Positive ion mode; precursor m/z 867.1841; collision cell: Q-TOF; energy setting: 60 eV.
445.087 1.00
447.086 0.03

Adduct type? [2M+Na]+. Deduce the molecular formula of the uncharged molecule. C19H22N2O5S2.
